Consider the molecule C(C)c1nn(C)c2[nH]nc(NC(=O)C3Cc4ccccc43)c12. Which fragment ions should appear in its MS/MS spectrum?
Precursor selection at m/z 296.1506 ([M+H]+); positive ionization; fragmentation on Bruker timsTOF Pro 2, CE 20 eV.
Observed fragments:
[296.151, 26] = C16H18N5O+, [253.145, 5], [251.130, 100], [237.114, 24], [222.104, 2], [177.078, 5] = C8H9N4O+, [153.113, 3], [151.098, 52] = C7H11N4+, [150.089, 9], [149.083, 10] = C7H9N4+, [147.068, 68] = C7H7N4+, [146.060, 68] = C9H8NO+, [136.087, 4], [130.066, 8] = C9H8N+, [128.050, 3] = C9H6N+, [119.073, 13] = C8H9N+, [119.050, 86] = C8H7O+, [118.066, 24] = C8H8N+, [117.058, 4] = C8H7N+, [91.055, 15] = C7H7+
